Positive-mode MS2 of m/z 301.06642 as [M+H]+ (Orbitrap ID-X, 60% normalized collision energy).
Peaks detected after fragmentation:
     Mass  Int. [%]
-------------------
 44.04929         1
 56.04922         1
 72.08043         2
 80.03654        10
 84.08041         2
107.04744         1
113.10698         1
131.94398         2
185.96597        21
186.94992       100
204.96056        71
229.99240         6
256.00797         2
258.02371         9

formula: C11H17BrN4O
smiles: CCN1CCN(C(=O)c2nn(C)cc2Br)CC1
name: (4-bromo-1-methyl-1H-pyrazol-3-yl)(4-ethylpiperazin-1-yl)methanone
